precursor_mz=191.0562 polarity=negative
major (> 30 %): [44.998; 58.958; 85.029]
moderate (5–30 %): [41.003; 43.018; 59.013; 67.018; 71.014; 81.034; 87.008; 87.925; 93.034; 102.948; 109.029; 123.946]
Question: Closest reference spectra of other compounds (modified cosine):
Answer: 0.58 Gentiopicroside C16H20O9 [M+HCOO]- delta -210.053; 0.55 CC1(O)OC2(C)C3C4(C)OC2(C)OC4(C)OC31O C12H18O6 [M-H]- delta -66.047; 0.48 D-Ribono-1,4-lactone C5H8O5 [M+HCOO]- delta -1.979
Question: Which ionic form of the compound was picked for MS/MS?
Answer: [M-H]-
Question: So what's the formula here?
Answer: C7H12O6
Question: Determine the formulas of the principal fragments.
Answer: 93.034 C6H5O-; 87.008 C3H3O3-; 85.029 C4H5O2-; 59.013 C2H3O2-; 44.998 CHO2-
Question: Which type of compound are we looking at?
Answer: Organooxygen compounds / Alcohols and polyols
Question: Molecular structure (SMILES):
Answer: O=C(O)C1(O)CC(O)C(O)C(O)C1
Question: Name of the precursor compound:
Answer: quinic acid
Question: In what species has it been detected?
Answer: Vicia faba, Vaccinium macrocarpon, Punica granatum and others
Question: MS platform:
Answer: Orbitrap ID-X
Question: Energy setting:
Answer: 60% (normalized)
